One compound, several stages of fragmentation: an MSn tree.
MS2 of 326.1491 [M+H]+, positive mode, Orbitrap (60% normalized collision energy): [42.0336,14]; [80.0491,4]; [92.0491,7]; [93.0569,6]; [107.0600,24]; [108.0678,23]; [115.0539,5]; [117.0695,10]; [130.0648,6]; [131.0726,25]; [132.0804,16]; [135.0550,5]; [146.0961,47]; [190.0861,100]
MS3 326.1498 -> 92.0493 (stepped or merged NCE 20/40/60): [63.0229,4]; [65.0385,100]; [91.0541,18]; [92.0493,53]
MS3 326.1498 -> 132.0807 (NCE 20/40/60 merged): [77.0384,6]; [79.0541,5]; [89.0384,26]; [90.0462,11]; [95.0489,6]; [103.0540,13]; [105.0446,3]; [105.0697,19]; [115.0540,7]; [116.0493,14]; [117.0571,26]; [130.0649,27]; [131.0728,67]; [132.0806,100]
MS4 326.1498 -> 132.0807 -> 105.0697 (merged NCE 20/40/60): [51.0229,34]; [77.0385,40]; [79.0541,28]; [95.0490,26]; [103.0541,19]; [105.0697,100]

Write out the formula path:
C18H20N3O3+ -(C12H14N2O3)-> C6H6N+
C18H20N3O3+ -(C9H10N2O3)-> C9H10N+ -(CHN)-> C8H9+
Q: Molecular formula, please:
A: C18H19N3O3
Q: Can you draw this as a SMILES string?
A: COC(=O)N1CCc2ccccc2C1C(=O)NCc1ccncc1
